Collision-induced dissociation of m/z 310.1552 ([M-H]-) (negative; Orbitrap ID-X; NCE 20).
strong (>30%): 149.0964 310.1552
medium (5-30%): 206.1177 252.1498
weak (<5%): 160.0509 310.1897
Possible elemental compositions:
C18H21N3O2 (-2.9 ppm), C9H23FN7O2P (-3.3 ppm), C10H23ClFN7O (-3.8 ppm), C12H26ClN3O4 (+4.2 ppm), C16H20F3N3 (+5.0 ppm); 13 CHNOPSFCl formulas within 5 ppm
Top-ranked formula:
C18H21N3O2
Deduce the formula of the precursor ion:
C18H20N3O2-
Peak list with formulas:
252.1498 C16H18N3-, 206.1177 C12H16NO2-, 160.0509 C8H6N3O-, 149.0964 C10H13O-
Please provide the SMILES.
CC(C)(C)c1ccccc1OCC(=O)NN=Cc1ccncc1
